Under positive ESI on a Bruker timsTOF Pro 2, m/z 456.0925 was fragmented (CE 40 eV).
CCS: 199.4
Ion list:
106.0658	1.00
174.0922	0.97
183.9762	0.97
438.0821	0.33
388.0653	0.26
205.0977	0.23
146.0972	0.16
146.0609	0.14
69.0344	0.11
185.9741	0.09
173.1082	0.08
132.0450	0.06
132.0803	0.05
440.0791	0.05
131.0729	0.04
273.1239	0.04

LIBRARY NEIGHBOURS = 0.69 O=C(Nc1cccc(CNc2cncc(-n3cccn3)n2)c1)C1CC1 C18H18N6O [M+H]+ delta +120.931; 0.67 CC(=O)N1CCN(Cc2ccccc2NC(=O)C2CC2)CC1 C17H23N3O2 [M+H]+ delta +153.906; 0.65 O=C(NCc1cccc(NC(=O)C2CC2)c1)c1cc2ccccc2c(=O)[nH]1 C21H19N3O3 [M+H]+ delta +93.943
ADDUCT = [M+H]+
FORMULA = C22H22BrN3O3
FRAGMENTS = 438.0821 C22H21BrN3O2+; 388.0653 C18H19BrN3O2+; 205.0977 C11H13N2O2+; 183.9762 C7H7BrN+; 174.0922 C11H12NO+; 146.0972 C10H12N+; 146.0609 C9H8NO+; 106.0658 C7H8N+
SMILES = O=C(NCc1cccc(NC(=O)C2CC2)c1)C1CC(=O)N(c2ccc(Br)cc2)C1
